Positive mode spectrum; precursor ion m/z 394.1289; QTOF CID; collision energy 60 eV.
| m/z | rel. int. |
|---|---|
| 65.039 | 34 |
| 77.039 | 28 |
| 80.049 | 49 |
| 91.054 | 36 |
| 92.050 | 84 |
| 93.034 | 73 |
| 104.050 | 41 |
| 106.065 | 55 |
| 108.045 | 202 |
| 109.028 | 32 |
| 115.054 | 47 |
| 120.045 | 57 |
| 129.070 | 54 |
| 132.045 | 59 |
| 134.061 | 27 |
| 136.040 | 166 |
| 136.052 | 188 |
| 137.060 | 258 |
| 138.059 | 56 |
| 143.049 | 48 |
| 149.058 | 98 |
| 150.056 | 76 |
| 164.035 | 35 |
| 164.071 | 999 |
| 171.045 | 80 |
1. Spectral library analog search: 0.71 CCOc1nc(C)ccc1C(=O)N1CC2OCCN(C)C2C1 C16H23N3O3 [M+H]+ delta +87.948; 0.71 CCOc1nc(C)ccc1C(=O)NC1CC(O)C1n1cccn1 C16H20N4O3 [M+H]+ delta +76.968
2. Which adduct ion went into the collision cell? [M+H]+
3. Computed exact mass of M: 393.1212
4. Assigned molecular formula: C22H19NO6
5. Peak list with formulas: 164.071 C9H10NO2+, 137.060 C8H9O2+, 108.045 C6H6NO+
6. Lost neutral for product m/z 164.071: C13H10O4
7. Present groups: ester; amide; methoxy; benzene ring
8. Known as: methyl 1-{[(2,3-dihydro-1,4-benzodioxin-6-yl)carbamoyl]methoxy}naphthalene-2-carboxylate
9. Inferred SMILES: c12ccccc1ccc(C(=O)OC)c2OCC(=O)Nc1ccc2c(c1)OCCO2
